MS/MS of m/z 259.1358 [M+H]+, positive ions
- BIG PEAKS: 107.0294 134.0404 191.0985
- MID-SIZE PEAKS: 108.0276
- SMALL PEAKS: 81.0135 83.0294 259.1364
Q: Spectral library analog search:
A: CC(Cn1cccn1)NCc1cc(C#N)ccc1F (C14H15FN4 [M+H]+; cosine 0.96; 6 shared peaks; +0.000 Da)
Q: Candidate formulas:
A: C14H15FN4 (+1.7 ppm), C9H18N6OS (+8.7 ppm), C10H21ClF2N2O (-9.8 ppm); 12 CHNOPSFCl formulas within 10 ppm
Q: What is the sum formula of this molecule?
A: C14H15FN4
Q: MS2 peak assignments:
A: 191.0985 C11H12FN2+, 134.0404 C8H5FN+, 107.0294 C7H4F+
Q: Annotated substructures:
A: secondary amine; nitrile; benzene ring; pyrazole; aryl fluoride
Q: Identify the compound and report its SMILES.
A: CC(Cn1cccn1)NCc1ccc(C#N)cc1F
Q: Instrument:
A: Bruker timsTOF Pro 2
Q: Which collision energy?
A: stepped 20/40/60 eV
Q: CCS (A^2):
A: 160.9
